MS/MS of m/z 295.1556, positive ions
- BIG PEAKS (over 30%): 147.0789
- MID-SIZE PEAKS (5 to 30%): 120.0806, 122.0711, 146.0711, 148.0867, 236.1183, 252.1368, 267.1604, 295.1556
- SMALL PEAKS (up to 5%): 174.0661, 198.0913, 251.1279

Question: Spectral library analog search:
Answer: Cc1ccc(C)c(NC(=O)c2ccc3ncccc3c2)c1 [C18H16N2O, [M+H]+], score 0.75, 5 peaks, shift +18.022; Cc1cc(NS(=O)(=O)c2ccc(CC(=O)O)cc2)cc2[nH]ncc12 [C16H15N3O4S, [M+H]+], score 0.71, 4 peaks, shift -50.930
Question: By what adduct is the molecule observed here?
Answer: [M+H]+
Question: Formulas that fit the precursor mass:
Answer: C17H18N4O (+0.9 ppm), C14H27FOS2 (-1.4 ppm), C17H26S2 (+2.5 ppm), C14H19FN4O2 (-3.0 ppm), C9H22N6O3S (+3.1 ppm); 9 CHNOPSFCl formulas within 5 ppm
Question: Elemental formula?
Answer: C17H18N4O
Question: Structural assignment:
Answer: Cc1cccc(N(C)C(=O)c2cc(C)nc3n[nH]c(C)c23)c1
Question: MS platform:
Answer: Orbitrap ID-X
Question: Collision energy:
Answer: NCE 45
